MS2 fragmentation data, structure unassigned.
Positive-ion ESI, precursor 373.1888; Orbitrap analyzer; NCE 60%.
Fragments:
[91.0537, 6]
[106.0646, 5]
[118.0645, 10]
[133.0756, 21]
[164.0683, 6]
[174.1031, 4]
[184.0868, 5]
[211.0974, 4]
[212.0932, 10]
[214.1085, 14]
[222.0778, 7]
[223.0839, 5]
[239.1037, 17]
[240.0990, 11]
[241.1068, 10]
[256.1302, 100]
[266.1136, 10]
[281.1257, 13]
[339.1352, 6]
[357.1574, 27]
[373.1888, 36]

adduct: [M+H]+
formula: C20H20N8
smiles: Cc1ccc(Nc2nc3c(N)nnc(N)c3nc2Nc2ccc(C)cc2)cc1
name: GNF-Pf-285
